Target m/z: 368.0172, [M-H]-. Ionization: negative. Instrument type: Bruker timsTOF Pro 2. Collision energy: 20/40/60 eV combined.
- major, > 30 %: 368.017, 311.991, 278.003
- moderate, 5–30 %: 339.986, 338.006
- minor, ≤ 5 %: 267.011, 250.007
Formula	C17H11N3O3S2
Smiles	O=c1[nH]c(-c2cncs2)nc2cc(-c3ccc4c(c3)OCCO4)sc12
